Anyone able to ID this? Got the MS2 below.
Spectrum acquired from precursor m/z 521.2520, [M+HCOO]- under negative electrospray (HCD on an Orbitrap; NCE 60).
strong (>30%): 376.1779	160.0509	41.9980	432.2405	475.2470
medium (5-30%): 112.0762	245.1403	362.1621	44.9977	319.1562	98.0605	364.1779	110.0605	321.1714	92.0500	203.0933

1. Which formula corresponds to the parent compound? C26H32N6O3
2. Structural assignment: NC(=O)C1CCCN(c2ccc(C(=O)Nc3ccc(N4CCN(C(=O)C5CC5)CC4)nc3)cc2)C1
